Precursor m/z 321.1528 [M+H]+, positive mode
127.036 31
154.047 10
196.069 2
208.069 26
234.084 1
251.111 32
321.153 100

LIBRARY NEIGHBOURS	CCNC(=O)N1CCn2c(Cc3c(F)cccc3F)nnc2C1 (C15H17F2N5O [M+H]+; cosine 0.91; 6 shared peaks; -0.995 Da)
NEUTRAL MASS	320.1449
FORMULA	C16H18F2N4O
SMILES	CC(C)C(=O)N1CCn2c(Cc3c(F)cccc3F)nnc2C1
NAME	1-{3-[(2,6-difluorophenyl)methyl]-5H,6H,7H,8H-[1,2,4]triazolo[4,3-a]pyrazin-7-yl}-2-methylpropan-1-one
INSTRUMENT	Bruker timsTOF Pro 2
COLLISION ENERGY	20/40/60 eV combined
CCS	172.9
